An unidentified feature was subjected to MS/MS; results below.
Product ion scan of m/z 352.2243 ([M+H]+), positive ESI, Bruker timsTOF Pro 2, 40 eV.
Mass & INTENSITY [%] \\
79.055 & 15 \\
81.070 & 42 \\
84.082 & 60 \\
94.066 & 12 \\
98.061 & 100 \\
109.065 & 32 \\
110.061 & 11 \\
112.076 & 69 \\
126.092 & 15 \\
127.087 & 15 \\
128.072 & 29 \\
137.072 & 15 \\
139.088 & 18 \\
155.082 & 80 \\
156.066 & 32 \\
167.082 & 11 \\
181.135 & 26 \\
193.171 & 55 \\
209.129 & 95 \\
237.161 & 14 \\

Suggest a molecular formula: C18H29N3O4
Canonical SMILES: O=C(O)C(CNC(=O)C1CCCN(C(=O)N2CCCC2)C1)CC1CC1
